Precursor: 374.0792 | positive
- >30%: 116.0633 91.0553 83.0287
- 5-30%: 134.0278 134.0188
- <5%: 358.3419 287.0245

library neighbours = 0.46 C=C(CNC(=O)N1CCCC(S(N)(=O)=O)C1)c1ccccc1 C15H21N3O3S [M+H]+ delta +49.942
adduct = [M+H]+
formula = C15H14F3N3O3S
groups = amide, sulfone, benzene ring, pyrazole, trifluoromethyl
smiles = Cn1nc(C(F)(F)F)cc1C(=O)NC1CCS(=O)(=O)c2ccccc21
instrument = Bruker timsTOF Pro 2
collision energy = 60 eV
